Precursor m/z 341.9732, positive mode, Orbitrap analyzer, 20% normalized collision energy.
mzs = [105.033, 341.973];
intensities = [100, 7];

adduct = [M+H]+
formula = C11H8IN3O2
precursor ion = C11H9IN3O2+
fragments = 105.033 C7H5O+
diagnostic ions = 105.033 = benzoyl
rdbe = 9
groups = amide; benzene ring; pyrimidine
smiles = O=C(Nc1[nH]c(=O)ncc1I)c1ccccc1
